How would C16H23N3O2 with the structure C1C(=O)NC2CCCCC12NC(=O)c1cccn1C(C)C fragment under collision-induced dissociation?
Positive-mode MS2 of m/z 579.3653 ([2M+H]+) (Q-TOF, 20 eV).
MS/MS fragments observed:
   Product m/z    rel_int (%)          label
      290.1872          100.0    C16H24N3O2+
      136.0763           11.3       C8H10NO+
      138.0921           11.1       C8H12NO+
      579.3659            2.7
